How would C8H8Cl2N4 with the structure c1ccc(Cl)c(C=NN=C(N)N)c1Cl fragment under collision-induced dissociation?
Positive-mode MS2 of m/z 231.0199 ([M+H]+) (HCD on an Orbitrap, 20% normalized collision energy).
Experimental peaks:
231.020 100 C8H9Cl2N4+
213.993 39 C8H6Cl2N3+
171.971 11 C7H4Cl2N+
85.051 9 C2H5N4+
188.998 2
58.040 2 CH4N3+
